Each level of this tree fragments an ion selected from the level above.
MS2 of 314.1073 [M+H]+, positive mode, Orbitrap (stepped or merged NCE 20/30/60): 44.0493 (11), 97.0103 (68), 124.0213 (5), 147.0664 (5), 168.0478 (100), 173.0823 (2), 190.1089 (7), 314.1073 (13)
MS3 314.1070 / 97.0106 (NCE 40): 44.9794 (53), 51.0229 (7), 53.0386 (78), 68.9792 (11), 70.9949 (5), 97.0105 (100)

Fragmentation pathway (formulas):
C15H16N5OS+, minus C10H11N5O gives C5H5S+
Anyone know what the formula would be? C15H15N5OS
Which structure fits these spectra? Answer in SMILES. O=C(Cc1ccsc1)NCCn1ccc(-c2cnccn2)n1
